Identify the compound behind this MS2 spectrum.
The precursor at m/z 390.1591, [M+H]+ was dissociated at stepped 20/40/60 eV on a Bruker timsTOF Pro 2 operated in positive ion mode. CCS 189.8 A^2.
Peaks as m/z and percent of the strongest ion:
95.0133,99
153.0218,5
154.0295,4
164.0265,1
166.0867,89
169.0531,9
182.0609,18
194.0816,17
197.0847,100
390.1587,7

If [M+H]+ is correct, the neutral compound is 390.1591 - 1.0073 = 389.1518 Da.
Mass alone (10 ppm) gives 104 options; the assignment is C20H24ClN3O3, error +3.1 ppm, RDBE 10.
Main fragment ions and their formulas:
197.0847 C10H14ClN2+, loss of C10H11NO3
194.0816 C10H12NO3+, loss of C10H13ClN2
169.0531 C8H10ClN2+, loss of C12H15NO3
166.0867 C9H12NO2+, loss of C11H13ClN2O
153.0218 C7H6ClN2+, loss of C13H19NO3
95.0133 C5H3O2+, loss of C15H22ClN3O
Spectrum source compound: CC(C)C(NC(=O)c1ccco1)C(=O)N1CCCN(C)c2ccc(Cl)cc21, C20H24ClN3O3.
Without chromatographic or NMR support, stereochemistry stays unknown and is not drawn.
